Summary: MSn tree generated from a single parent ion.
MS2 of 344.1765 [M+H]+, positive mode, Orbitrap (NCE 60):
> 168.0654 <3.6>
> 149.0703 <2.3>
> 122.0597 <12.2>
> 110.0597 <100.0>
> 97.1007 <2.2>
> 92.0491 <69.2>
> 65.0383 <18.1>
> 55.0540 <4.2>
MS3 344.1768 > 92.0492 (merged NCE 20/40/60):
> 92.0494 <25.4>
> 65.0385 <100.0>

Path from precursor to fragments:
C19H23FN3O2+ -(C13H17FN2O2)-> C6H6N+
- MolecularFormula: C19H22FN3O2
- Predicted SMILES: COc1cc(C)cnc1C(=O)N1CCN(c2cccc(F)c2)CC1C
